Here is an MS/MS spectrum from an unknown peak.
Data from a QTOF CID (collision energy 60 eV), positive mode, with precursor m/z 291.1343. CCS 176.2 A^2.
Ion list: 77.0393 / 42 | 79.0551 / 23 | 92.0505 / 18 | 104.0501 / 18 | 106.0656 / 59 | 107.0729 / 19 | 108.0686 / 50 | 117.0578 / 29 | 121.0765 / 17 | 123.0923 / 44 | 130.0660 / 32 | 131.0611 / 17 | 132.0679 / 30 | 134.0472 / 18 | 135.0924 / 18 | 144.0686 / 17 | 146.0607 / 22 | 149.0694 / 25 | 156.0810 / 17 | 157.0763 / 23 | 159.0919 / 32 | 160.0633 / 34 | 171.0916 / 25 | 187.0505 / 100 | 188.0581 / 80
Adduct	[M+H]+
Fragments	188.0581 C10H8N2O2+; 187.0505 C10H7N2O2+; 106.0656 C7H8N+
Diagnostic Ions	77.0393 = phenyl
Formula	C15H18N2O4
Rdbe	8
Name	1-{[3-(N-methylacetamido)phenyl]carbamoyl}cyclobutane-1-carboxylic acid
Smiles	CC(=O)N(C)c1cccc(NC(=O)C2(C(=O)O)CCC2)c1
